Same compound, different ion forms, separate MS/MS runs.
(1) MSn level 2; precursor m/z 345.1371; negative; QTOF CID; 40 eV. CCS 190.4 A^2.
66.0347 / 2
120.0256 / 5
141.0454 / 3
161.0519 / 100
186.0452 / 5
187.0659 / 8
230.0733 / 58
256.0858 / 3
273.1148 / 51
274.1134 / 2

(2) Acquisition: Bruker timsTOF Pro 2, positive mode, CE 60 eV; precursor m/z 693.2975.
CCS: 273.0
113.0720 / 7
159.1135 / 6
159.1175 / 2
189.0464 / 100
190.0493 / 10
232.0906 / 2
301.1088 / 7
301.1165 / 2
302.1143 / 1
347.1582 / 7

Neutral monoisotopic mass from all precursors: 346.1444 from 345.1371 as [M-H]-, 346.1451 from 693.2975 as [2M+H]+.
Molecular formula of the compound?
C17H19FN4O3
Interpreted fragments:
from the [2M+H]+ precursor, 189.0464 C10H6FN2O+, 159.1135 C7H15N2O2+, 113.0720 C5H9N2O+
Identify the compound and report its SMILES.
CCOC(=O)N1CCN(C(=O)c2cc(-c3ccc(F)cc3)[nH]n2)CC1
